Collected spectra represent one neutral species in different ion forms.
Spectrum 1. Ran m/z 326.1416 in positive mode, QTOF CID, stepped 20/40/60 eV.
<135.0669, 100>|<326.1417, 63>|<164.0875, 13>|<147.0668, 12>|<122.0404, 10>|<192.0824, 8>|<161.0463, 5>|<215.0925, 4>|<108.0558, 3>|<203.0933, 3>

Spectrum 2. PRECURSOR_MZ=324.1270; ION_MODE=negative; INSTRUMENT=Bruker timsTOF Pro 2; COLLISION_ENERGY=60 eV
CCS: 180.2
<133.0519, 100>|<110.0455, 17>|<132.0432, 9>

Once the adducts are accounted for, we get 325.1343 from 326.1416 as [M+H]+; 325.1343 from 324.1270 as [M-H]-.
{"formula": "C17H16FN5O", "fragments": "from the [M-H]- precursor, 133.0519 C6H5N4-", "smiles": "O=C(Nc1nc2cnccc2[nH]1)C1CCN(c2ccccc2F)C1", "name": "1-(2-fluorophenyl)-N-{1H-imidazo[4,5-c]pyridin-2-yl}pyrrolidine-3-carboxamide"}
